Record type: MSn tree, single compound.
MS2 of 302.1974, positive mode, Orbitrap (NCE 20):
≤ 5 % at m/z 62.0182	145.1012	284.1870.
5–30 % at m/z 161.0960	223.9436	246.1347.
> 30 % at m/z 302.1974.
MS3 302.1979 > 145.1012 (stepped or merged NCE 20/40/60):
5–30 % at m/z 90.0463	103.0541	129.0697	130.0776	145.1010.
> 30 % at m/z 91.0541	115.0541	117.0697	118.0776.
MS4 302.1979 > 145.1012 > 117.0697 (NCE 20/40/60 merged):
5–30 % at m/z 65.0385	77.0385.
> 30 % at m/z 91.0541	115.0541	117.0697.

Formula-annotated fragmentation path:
C16H24N5O+ -(C5H11N5O)-> C11H13+ -(C2H4)-> C9H9+
- Which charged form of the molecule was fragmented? [M+H]+
- Give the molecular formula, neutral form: C16H23N5O
- Assigned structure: CCCCn1nnc(NC(=O)c2ccc(C(C)(C)C)cc2)n1
